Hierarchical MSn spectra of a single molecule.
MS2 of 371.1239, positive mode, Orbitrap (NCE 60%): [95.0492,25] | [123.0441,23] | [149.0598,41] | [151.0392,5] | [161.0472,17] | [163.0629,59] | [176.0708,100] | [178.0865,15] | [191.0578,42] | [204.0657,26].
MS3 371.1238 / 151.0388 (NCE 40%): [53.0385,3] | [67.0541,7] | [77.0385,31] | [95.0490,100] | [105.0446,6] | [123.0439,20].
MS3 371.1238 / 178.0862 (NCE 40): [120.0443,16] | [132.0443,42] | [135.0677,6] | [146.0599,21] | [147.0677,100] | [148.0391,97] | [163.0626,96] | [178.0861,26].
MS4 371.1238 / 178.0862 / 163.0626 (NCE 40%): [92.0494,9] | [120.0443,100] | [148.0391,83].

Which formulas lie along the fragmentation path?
C19H19N2O6+, minus C11H12N2O3 gives C8H7O3+
C19H19N2O6+, minus C9H7NO4 gives C10H12NO2+, minus CH3 gives C9H9NO2+
Adduct	[M+H]+
Formula	C19H18N2O6
Class	Carboxylic acids and derivatives
Smiles	C(NC(=O)c1cc2c(OC)ccc(OC)c2[nH]1)(C(=O)O)c1ccc(O)cc1
Name	(2R)-(((4,7-dimethoxy-1H-indol-2-yl)carbonyl)amino)(4-hydroxyphenyl)ethanoic acid
